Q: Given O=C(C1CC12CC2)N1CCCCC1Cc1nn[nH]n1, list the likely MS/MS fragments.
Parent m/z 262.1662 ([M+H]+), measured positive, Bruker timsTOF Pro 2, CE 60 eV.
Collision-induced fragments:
strong (>30%): 84.080
medium (5-30%): 65.038 67.055 77.040 80.050
weak (<5%): 67.041 68.050 79.054 95.061 96.082 108.069 117.057 122.063 176.117
CCS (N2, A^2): 158.8
